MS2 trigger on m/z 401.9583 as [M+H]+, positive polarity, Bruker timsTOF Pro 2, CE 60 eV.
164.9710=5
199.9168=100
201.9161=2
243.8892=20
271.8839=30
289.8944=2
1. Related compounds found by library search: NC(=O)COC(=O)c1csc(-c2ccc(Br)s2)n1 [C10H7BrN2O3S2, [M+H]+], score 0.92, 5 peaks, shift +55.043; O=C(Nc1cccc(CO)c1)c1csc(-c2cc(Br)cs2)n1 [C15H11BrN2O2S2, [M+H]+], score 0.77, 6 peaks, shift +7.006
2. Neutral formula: C13H12BrN3O3S2
3. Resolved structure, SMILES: NC(=O)C1CN(C(=O)c2csc(-c3cc(Br)cs3)n2)CCO1
